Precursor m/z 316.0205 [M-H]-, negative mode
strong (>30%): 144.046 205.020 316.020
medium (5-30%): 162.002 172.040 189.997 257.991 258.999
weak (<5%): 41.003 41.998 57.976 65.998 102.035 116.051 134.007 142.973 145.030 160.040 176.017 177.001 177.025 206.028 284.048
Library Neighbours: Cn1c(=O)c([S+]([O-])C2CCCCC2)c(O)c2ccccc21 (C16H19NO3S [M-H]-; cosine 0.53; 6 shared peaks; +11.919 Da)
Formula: C16H12ClNO2S
Precursor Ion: C16H11ClNO2S-
Groups: benzene ring; pyridine; aryl chloride
Smiles: Cn1c(=O)c(Sc2ccc(Cl)cc2)c(O)c2ccccc21
Instrument: Orbitrap ID-X, MSn scans merged into one pseudo-MS2
Collision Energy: NCE 20/40/45/60 merged
